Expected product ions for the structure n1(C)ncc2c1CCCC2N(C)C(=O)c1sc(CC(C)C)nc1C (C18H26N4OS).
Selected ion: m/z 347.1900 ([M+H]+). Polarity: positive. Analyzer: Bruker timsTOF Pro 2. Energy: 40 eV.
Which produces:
BIG PEAKS, over 30%:
156.0849 [C8H14NS+], 213.1060 [C10H17N2OS+]
MID-SIZE PEAKS, 5 to 30%:
113.0299 [C5H7NS+], 114.0381 [C5H8NS+], 135.0925 [C8H11N2+], 170.0515 [C7H10N2OS+], 182.0641 [C9H12NOS+], 215.1026
SMALL PEAKS, up to 5%:
140.0172 [C6H6NOS+]
